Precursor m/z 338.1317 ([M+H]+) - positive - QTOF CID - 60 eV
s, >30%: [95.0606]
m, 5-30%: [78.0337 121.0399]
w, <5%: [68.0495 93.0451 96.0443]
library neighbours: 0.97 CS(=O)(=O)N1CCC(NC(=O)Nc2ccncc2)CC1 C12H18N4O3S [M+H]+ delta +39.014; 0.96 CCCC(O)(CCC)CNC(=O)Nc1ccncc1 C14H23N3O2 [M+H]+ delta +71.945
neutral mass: 337.1238
candidate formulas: C9H23ClF2N5O2P (-0.5 ppm), C16H17F2N3O3 (+1.9 ppm), C10H20ClN7O4 (-6.2 ppm), C12H13F2N9O (+9.8 ppm); 59 CHNOPSFCl formulas within 10 ppm
formula: C16H17F2N3O3
precursor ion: C16H18F2N3O3+
fragments: 121.0399 C6H5N2O+; 95.0606 C5H7N2+; 78.0337 C5H4N+
smiles: COc1ccc(CCNC(=O)Nc2ccncc2)cc1OC(F)F
